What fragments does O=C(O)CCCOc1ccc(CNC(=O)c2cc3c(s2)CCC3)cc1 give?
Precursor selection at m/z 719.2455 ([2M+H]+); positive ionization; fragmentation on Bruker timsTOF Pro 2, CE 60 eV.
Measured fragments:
30-100%: 107.0495 [C7H7O+] 151.0216 [C8H7OS+]
5-30%: 87.0442 [C4H7O2+]
0-5%: 193.0849 [C11H13O3+]
Collision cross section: 261.7
